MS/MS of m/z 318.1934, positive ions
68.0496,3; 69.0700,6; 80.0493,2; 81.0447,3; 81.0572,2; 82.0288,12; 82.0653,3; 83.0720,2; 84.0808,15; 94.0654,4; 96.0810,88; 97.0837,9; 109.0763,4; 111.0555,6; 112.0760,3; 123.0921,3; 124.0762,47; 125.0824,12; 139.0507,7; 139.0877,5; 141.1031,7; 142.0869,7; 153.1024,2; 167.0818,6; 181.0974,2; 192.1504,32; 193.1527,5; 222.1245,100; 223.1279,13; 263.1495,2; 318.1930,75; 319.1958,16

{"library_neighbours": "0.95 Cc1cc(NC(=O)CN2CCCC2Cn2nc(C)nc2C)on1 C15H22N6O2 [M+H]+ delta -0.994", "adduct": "[M+H]+", "formula": "C16H23N5O2", "smiles": "Cc1cc(NC(=O)CN2CCCC2Cn2nc(C)cc2C)on1", "name": "2-{2-[(3,5-dimethyl-1H-pyrazol-1-yl)methyl]pyrrolidin-1-yl}-N-(3-methyl-1,2-oxazol-5-yl)acetamide", "instrument": "Bruker timsTOF Pro 2", "collision_energy": "stepped 20/40/60 eV", "ccs": "176.7"}
